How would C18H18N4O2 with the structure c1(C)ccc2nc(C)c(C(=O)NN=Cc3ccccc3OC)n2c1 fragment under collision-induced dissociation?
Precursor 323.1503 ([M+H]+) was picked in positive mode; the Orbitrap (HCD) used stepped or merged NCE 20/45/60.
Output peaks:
mass_to_charge = [92.0492,93.0570,110.0597,133.0757,145.0757,146.0836,147.0914,160.0867,172.0867,173.0709,188.0817,189.0894,190.0973,323.1500]
abundance = [25,57,227,84,85,163,772,28,92,41,199,83,105,999]
